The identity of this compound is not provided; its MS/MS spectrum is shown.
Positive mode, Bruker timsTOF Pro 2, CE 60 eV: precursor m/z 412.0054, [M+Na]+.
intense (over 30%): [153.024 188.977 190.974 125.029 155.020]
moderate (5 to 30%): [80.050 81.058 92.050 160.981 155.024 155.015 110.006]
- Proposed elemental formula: C15H16ClNO5S2
- Annotation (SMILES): COC(=O)c1c(NS(=O)(=O)c2ccc(OC)c(Cl)c2)sc(C)c1C
